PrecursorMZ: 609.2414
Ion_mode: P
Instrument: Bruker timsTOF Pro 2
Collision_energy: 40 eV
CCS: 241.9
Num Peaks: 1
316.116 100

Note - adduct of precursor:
[2M+Na]+
Provide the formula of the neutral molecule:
C15H19NO5
Can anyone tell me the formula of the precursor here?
C30H38N2NaO10+
